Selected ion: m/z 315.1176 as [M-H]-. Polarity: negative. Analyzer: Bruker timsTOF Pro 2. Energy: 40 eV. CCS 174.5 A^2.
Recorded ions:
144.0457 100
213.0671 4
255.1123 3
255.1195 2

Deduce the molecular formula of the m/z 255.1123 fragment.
C15H15N2O2-
Name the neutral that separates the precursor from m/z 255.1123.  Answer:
C2H4S
Which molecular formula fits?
C17H20N2O2S
Calc. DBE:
9
What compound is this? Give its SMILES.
CC(C)C1CN(C(=O)c2cc3ccccc3c(=O)[nH]2)CCS1
